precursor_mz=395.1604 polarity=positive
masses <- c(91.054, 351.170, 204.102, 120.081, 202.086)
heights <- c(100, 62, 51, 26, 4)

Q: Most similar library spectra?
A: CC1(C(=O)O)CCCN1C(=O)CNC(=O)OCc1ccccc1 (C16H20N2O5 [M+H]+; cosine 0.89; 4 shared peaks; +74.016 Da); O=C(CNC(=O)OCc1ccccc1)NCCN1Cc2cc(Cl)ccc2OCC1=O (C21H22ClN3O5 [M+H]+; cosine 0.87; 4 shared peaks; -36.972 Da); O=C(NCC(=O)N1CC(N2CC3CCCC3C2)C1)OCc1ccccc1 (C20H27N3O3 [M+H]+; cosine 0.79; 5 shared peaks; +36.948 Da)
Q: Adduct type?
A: [M+H]+
Q: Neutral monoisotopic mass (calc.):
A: 394.1529
Q: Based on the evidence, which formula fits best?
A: C22H22N2O5
Q: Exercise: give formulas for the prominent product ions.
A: 351.170 C21H23N2O3+, 204.102 C12H14NO2+, 202.086 C12H12NO2+, 120.081 C8H10N+, 91.054 C7H7+
Q: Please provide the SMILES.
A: O=C(NCC(=O)N1CCC2(CC1)OC(=O)c1ccccc12)OCc1ccccc1
Q: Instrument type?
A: Orbitrap ID-X
Q: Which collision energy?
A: NCE 20
